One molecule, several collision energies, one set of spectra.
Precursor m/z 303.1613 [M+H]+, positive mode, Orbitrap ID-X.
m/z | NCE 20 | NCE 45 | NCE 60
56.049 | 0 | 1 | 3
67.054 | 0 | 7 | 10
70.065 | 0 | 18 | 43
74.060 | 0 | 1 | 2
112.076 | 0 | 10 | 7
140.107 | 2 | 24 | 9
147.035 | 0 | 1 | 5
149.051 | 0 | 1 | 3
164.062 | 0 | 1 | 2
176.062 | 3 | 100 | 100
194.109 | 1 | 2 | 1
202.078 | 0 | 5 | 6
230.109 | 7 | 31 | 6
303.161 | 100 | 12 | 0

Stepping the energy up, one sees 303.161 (C16H20FN4O+) lose its lead to 176.062 (C9H7FN3+).
Formula: C16H19FN4O
Smiles: CC(=O)N(C)C1CCN(c2ncnc3cc(F)ccc23)CC1
